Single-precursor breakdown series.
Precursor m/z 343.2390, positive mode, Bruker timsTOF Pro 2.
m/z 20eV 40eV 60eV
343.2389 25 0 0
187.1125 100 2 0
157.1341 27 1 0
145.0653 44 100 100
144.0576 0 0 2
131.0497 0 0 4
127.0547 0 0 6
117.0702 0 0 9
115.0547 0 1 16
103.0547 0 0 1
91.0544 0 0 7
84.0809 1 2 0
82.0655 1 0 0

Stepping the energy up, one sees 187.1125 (C13H15O+) lose its lead to 145.0653 (C10H9O+).
ADDUCT: [M+H]+
FORMULA: C21H30N2O2
SMILES: CCCCc1oc2ccccc2c1CN1CCC(N(C)C(C)=O)CC1
NAME: N-{1-[(2-butyl-1-benzofuran-3-yl)methyl]piperidin-4-yl}-N-methylacetamide
